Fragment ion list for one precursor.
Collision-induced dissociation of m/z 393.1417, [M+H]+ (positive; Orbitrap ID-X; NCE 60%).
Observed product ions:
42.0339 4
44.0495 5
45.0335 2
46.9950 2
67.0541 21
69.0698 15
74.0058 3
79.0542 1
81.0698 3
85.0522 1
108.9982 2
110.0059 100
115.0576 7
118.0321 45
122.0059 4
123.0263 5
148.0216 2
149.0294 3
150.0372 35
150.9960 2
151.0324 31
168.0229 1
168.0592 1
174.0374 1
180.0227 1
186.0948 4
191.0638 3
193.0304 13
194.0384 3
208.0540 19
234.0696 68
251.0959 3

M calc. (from [M+H]+): 393.1417 - 1.0073 = 392.1344 Da
Within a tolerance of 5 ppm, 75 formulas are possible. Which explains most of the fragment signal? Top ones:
C18H24N4O2S2 +0.9 ppm, 100%
C17H26ClFN2O3S +1.9 ppm, 98%
C15H25FN4O3S2 -2.0 ppm, 83%
C16H26FN2O4PS +2.4 ppm, 74%
C13H19F3N8OS -2.7 ppm, 100%
Rather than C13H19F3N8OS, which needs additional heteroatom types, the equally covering C18H24N4O2S2 is selected (+0.9 ppm, RDBE 9).
Working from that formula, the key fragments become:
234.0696 C11H12N3OS+, loss of C7H13NOS
208.0540 C9H10N3OS+, loss of C9H15NOS
193.0304 C8H7N3OS+, loss of C10H18NOS
118.0321 C4H8NOS+, loss of C14H17N3OS
110.0059 C5H4NS+, loss of C13H21N3O2S
69.0698 C5H9+, loss of C13H16N4O2S2
67.0541 C5H7+, loss of C13H18N4O2S2
The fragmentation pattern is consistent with O=C(CSC1CCCC1)NCCn1nc(-c2cccs2)n(C2CC2)c1=O, formula C18H24N4O2S2.
